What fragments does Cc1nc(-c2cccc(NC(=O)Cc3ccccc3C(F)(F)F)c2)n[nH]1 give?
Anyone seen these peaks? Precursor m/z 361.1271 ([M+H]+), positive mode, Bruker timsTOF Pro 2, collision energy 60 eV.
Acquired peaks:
S [30-100%]: [159.042; 109.045; 158.072; 139.036; 90.034; 147.080; 205.076]
M [5-30%]: [190.067; 217.085; 218.095; 203.074; 117.046; 232.086; 238.103; 89.039; 137.040]
CCS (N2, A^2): 188.1
